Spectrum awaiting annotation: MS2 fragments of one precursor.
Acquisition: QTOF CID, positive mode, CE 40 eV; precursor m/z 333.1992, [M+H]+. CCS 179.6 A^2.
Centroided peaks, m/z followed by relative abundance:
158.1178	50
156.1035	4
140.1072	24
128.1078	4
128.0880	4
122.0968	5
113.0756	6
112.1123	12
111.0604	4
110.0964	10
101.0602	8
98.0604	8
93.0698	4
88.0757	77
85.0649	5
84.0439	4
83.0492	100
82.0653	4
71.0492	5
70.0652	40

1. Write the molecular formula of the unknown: C16H26F2N2O3
2. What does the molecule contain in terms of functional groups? urea; morpholine
3. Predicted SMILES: CC1CN(C(=O)NCC2CCC(F)(F)CC2)CC2(CCOC2)O1
4. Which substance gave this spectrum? N-[(4,4-difluorocyclohexyl)methyl]-7-methyl-2,6-dioxa-9-azaspiro[4.5]decane-9-carboxamide
